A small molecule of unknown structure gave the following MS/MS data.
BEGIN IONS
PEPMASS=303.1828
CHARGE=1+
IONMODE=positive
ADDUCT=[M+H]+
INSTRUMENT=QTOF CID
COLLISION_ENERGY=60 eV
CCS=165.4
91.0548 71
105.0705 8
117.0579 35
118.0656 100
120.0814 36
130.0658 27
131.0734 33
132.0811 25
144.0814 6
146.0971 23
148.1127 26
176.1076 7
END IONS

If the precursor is [M+H]+, then M = 303.1828 - 1.0073 = 302.1755 Da.
18 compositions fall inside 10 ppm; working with C16H22N4O2 (+4.1 ppm; RDBE 8).
Identify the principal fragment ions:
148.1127 C10H14N+, loss of C6H9N3O2
131.0734 C9H9N+, loss of C7H14N3O2
130.0658 C9H8N+, loss of C7H15N3O2
120.0814 C8H10N+, loss of C8H13N3O2
118.0656 C8H8N+, loss of C8H15N3O2
117.0579 C8H7N+, loss of C8H16N3O2
91.0548 C7H7+, loss of C9H16N4O2; benzyl/tropylium
Annotated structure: methyl[(5-methyl-1,3,4-oxadiazol-2-yl)methyl]{[2-(morpholin-4-yl)phenyl]methyl}amine (C16H22N4O2), Cc1nnc(CN(C)Cc2ccccc2N2CCOCC2)o1
